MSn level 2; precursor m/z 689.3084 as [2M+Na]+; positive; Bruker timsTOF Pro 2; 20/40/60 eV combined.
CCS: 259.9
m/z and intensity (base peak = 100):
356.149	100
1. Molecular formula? C19H19N5O
2. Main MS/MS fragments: 356.149 C19H19N5NaO+
